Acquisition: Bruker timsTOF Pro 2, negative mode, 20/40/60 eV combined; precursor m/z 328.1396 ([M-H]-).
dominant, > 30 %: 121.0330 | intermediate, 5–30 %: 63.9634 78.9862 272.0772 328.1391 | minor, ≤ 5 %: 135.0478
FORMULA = C16H24FNO3S
SMILES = CC(C)(C(=O)NCCS(=O)(=O)C(C)(C)C)c1ccc(F)cc1
NAME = 2-(4-fluorophenyl)-2-methyl-N-[2-(2-methylpropane-2-sulfonyl)ethyl]propanamide
